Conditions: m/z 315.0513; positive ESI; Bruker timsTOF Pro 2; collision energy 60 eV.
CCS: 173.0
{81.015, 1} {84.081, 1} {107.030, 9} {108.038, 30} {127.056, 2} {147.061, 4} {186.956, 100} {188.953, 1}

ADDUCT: [M+H]+
FORMULA: C13H16BrFN2O
FRAGMENTS: 186.956 C7H5BrF+, 108.038 C7H5F+, 107.030 C7H4F+
SMILES: O=C(CNCC1CC1)NCc1cc(F)cc(Br)c1
